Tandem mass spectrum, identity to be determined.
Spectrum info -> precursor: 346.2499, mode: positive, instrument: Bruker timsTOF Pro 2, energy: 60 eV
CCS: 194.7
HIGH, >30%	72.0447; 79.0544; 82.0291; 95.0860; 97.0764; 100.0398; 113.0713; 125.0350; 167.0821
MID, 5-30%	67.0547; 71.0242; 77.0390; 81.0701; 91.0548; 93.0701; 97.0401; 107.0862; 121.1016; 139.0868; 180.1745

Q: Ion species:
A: [M+H]+
Q: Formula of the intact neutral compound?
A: C20H31N3O2
Q: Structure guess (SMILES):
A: CC(C)c1nnc(CCC(=O)N2CCCC2CC2CC3CCC2C3)o1
